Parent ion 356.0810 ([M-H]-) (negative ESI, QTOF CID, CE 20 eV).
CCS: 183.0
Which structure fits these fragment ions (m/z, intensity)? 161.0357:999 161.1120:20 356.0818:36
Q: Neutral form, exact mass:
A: 357.0880
Q: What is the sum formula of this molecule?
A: C18H16ClN3O3
Q: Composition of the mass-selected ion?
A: C18H15ClN3O3-
Q: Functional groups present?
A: amide; benzene ring; aryl chloride
Q: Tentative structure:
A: O=C(CCn1[nH]c(=O)c2ccccc2c1=O)NCc1cccc(Cl)c1
